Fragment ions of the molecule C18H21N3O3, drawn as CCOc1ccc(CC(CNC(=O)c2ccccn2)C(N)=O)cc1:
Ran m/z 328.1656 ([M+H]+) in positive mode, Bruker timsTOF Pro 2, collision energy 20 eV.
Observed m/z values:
Dominant (> 30 %): m/z 123.0560 189.0917 311.1396
Intermediate (5–30 %): m/z 135.0562 135.0813
Minor (≤ 5 %): m/z 106.0297 161.0971 283.1441
CCS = 179.9
